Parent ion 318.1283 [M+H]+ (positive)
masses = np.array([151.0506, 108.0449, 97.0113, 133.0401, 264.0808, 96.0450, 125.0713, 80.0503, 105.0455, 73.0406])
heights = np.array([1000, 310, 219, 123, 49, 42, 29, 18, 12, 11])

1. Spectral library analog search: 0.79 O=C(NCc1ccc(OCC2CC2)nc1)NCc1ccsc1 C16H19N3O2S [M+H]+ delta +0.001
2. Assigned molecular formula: C16H19N3O2S
3. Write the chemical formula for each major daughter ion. 264.0808 C12H14N3O2S+, 151.0506 C7H7N2O2+, 133.0401 C7H5N2O+, 108.0449 C6H6NO+, 97.0113 C5H5S+, 96.0450 C5H6NO+
4. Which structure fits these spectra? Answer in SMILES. O=C(NCc1ccc(OCC2CC2)nc1)NCc1cccs1
5. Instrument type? Bruker timsTOF Pro 2
6. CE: 40 eV
7. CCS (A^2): 180.7
